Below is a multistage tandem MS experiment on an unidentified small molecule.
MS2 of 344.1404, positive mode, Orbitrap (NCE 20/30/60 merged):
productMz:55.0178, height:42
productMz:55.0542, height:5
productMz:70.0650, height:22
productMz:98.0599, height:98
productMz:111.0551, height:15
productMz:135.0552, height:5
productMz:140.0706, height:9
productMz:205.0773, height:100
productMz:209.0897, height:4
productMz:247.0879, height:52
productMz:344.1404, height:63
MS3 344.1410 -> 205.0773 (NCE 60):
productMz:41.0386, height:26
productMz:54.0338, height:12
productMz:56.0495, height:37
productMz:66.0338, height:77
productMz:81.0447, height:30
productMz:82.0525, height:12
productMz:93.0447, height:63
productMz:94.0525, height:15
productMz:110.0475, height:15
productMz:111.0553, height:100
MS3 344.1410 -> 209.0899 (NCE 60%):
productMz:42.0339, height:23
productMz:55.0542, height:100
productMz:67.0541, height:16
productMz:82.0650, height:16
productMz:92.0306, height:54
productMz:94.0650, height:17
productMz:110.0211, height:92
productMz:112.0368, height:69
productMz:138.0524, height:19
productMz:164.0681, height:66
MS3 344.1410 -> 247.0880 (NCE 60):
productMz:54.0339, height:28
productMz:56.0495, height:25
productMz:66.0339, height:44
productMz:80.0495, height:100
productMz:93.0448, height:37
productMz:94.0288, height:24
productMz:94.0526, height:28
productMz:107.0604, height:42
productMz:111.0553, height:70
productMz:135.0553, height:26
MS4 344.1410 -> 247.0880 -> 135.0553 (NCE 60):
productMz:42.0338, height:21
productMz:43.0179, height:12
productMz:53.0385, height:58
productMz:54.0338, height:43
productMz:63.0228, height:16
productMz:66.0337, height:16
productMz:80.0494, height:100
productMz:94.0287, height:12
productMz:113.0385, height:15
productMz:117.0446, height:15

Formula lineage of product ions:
C18H19FN3O3+ -(C7H9NO2)-> C11H10FN2O+
C18H19FN3O3+ -(C5H7NO)-> C13H12FN2O2+ -(C6H5FO)-> C7H7N2O+
ADDUCT	[M+H]+
FORMULA	C18H18FN3O3
SMILES	O=C(CC1CCCC(=O)N1)Nc1ccc(Oc2ccccc2F)nc1
